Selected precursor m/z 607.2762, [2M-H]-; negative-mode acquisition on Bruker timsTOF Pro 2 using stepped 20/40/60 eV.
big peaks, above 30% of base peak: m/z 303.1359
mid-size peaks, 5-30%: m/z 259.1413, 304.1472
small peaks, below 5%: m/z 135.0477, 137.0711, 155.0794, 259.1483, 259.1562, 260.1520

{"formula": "C16H20N2O4", "rdbe": "8", "smiles": "O=C(CN1CCCCC1=O)NCCc1ccc(C(=O)O)cc1", "name": "4-{2-[2-(2-oxopiperidin-1-yl)acetamido]ethyl}benzoic acid"}
